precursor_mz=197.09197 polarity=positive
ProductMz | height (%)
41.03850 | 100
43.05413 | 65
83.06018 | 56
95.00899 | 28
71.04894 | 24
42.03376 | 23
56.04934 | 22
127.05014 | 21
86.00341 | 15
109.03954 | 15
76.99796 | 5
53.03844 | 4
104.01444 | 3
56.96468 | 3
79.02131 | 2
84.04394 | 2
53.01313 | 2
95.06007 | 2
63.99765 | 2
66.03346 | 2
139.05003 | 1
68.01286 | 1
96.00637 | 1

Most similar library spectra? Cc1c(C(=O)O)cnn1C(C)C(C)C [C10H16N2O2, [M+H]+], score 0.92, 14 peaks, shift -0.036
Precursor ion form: [M+H]+
Neutral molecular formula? C9H12N2O3
Peak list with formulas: 83.06018 C4H7N2+; 43.05413 C3H7+; 41.03850 C3H5+
Annotation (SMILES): Cc1nn(C2CCOC2)cc1C(=O)O
Which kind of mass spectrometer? Orbitrap ID-X
CE: NCE 60
